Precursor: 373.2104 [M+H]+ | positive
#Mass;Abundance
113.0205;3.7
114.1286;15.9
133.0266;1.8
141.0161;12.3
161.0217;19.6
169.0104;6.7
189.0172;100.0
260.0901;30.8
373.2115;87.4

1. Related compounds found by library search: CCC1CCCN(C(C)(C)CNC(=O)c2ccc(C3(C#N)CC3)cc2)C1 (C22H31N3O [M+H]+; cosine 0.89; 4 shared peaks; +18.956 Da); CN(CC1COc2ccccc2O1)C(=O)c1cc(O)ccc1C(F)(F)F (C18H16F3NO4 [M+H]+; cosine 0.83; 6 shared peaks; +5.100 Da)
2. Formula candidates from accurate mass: C19H27F3N2O2 (+1.8 ppm), C17H32N4OS2 (+3.7 ppm), C22H26F2N2O (+4.8 ppm), C10H29FN10S2 (+7.8 ppm), C25H25FN2 (+7.9 ppm); 58 CHNOPSFCl formulas within 10 ppm
3. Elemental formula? C19H27F3N2O2
4. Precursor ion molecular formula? C19H28F3N2O2+
5. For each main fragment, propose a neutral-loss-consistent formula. 260.0901 C12H13F3NO2+; 189.0172 C8H4F3O2+; 169.0104 C8H3F2O2+; 161.0217 C7H4F3O+; 114.1286 C7H16N+
6. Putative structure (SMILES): CCC1CCCN(C(C)(C)CNC(=O)c2cc(O)ccc2C(F)(F)F)C1
7. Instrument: Bruker timsTOF Pro 2
8. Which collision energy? 20/40/60 eV combined
9. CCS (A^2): 190.8
